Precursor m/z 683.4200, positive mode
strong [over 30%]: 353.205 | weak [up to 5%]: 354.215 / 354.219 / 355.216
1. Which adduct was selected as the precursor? [2M+Na]+
2. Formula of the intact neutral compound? C17H26N6O
3. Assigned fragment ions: 353.205 C17H26N6NaO+
4. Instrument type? Bruker timsTOF Pro 2
5. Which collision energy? stepped 20/40/60 eV
6. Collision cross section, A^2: 257.4
